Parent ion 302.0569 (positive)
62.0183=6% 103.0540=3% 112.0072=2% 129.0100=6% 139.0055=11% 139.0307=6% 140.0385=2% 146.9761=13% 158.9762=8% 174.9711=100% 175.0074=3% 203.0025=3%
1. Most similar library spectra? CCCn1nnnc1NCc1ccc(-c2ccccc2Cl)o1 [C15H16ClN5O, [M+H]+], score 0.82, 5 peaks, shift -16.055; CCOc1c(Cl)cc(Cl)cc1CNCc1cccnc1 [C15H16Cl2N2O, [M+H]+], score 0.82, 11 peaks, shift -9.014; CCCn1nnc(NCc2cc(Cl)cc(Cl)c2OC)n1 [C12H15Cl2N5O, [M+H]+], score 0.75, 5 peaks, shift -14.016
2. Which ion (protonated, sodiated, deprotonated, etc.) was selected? [M+H]+
3. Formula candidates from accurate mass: C12H10F3N3OS (-0.1 ppm), C11H13Cl2N5O (-0.3 ppm), C9H9ClFN7O2 (+2.0 ppm); 28 CHNOPSFCl formulas within 5 ppm
4. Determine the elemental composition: C11H13Cl2N5O
5. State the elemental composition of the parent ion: C11H14Cl2N5O+
6. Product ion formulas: 174.9711 C7H5Cl2O+; 158.9762 C7H5Cl2+; 146.9761 C6H5Cl2+
7. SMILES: CCOc1c(Cl)cc(Cl)cc1CNc1nnnn1C
8. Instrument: Orbitrap ID-X
9. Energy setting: NCE 60
